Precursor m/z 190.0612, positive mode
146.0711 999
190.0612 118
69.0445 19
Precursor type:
[M+H]+
Monoisotopic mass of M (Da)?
189.0538
Give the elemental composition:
C9H7N3O2
Main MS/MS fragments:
146.0711 C8H8N3+
Losses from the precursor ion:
CO2 (carbon dioxide) to 146.0711
Substructure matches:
carboxylic acid; pyridine; imidazole
What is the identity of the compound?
4-(1H-Imidazol-1-yl)pyridine-2-carboxylic acid
Predicted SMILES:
O=C(O)c1cc(-n2ccnc2)ccn1
Which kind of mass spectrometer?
Orbitrap ID-X
CE:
NCE 15%
